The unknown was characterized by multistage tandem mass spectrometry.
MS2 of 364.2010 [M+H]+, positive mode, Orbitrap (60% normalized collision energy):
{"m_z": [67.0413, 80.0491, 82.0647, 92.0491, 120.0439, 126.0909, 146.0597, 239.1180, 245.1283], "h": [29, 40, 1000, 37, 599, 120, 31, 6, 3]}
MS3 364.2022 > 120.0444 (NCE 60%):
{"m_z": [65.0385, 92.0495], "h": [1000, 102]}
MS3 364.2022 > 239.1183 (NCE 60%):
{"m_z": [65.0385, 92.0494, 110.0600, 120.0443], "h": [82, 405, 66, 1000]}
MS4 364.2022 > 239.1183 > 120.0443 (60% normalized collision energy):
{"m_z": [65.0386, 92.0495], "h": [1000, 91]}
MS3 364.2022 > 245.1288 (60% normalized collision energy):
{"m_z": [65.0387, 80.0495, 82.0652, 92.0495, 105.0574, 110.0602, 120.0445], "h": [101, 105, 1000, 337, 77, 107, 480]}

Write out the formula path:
C22H26N3O2+ -(C15H20N2O)-> C7H6NO+
C22H26N3O2+ -(C7H11NO)-> C15H15N2O+ -(C8H9N)-> C7H6NO+
C22H26N3O2+ -(C8H9N)-> C14H17N2O2+
1. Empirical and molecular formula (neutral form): C22H25N3O2
2. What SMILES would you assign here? O=C(CCC1CCNC1)Nc1ccc(C(=O)N2CCc3ccccc32)cc1
